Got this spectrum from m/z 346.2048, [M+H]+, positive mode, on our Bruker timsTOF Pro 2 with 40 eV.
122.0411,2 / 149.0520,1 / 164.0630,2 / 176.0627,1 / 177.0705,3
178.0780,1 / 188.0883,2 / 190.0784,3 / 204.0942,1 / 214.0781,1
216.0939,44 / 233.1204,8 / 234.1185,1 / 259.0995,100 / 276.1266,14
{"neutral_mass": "345.1965", "candidate_formulas": "C17H31NO4S (+0.4 ppm), C18H24FN5O (+3.0 ppm), C13H27N7O2S (+8.2 ppm); 25 CHNOPSFCl formulas within 10 ppm", "formula": "C18H24FN5O", "fragments": "276.1266 C13H15FN5O+, 259.0995 C13H12FN4O+, 216.0939 C12H11FN3+", "name": "1-[3-(4-fluorophenyl)-5H,6H,7H,8H-[1,2,4]triazolo[4,3-a]pyridin-6-yl]-3-(2-methylbutan-2-yl)urea", "smiles": "CCC(C)(C)NC(=O)NC1CCc2nnc(-c3ccc(F)cc3)n2C1"}
